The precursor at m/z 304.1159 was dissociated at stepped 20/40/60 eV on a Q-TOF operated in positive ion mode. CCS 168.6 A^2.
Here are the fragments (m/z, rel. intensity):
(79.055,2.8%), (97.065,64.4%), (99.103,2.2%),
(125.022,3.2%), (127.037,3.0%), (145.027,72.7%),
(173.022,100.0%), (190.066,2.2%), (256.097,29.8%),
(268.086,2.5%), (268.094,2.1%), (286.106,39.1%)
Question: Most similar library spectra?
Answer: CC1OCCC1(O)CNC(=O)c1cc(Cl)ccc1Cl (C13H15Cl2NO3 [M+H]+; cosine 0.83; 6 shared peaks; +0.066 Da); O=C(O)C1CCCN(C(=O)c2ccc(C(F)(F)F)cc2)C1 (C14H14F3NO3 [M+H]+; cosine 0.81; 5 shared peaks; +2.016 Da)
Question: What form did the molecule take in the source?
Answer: [M+H]+
Question: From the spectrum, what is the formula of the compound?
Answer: C14H16F3NO3
Question: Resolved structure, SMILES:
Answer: c1cc(C(F)(F)F)ccc1C(=O)NCC1(O)CCOCC1
